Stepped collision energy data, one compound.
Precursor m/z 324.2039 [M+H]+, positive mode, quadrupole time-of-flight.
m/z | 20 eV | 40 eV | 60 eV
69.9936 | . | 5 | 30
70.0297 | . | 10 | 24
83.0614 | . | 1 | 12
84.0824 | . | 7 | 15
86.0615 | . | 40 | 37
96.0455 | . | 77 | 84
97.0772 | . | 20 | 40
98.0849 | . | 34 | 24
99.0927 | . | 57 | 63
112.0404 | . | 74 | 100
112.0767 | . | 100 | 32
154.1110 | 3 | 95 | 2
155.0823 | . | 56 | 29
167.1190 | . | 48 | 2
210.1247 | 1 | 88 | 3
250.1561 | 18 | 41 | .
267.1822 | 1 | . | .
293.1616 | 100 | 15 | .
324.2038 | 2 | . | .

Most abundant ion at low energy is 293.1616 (C14H21N4O3+); at high energy it is 112.0404 (C5H6NO2+).
{"formula": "C15H25N5O3", "smiles": "n1oc(CN2CCN(CCCC(=O)NC(=O)NC)CC2)cc1C"}
